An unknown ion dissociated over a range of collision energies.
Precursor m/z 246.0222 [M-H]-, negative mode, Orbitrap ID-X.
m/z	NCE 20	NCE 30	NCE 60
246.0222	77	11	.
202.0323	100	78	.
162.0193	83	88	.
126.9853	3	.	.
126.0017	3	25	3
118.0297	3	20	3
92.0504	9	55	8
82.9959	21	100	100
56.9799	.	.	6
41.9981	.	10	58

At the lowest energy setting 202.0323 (C11H8NOS-) is the base peak; at the highest, 82.9959 (C4H3S-) is.
1. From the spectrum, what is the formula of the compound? C12H9NO3S
2. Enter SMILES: O=C(O)c1cccc(NC(=O)c2cccs2)c1
